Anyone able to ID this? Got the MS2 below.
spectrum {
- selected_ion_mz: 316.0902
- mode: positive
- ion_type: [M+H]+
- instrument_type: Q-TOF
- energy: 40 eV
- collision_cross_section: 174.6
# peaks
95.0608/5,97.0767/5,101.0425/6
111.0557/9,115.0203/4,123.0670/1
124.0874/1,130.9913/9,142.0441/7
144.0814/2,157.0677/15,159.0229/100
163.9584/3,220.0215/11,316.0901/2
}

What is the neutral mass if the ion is [M+H]+? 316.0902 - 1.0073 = 315.0829 Da.
Formula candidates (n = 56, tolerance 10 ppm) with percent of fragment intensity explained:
C11H17N5O2S2 +1.8 ppm, 100%
C10H19ClFN3O3S +3.0 ppm, 100%
C9H22N3O3PS2 -3.5 ppm, 100%
C8H15F2N5O4S +5.2 ppm, 100%
Rather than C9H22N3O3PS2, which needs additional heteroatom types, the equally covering C11H17N5O2S2 is selected (+1.8 ppm, RDBE 6).
Product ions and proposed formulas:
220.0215 C6H10N3O2S2+, loss of C5H8N2
159.0229 C5H7N2O2S+, loss of C6H11N3S
142.0441 C5H8N3S+, loss of C6H10N2O2S
130.9913 C3H3N2O2S+, loss of C8H15N3S
97.0767 C5H9N2+, loss of C6H9N3O2S2
95.0608 C5H7N2+, loss of C6H11N3O2S2
Substructures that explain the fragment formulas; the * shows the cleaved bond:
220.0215 *S(=O)(=O)Nc1nnc(C(C)(C)C)s1
159.0229 *S(=O)(=O)c1cnn(CC)c1
130.9913 *n1cc(S(*)(=O)=O)cn1
97.0767 *c1cnn(CC)c1
The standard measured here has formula C11H17N5O2S2 and structure CCn1cc(S(=O)(=O)Nc2nnc(C(C)(C)C)s2)cn1.
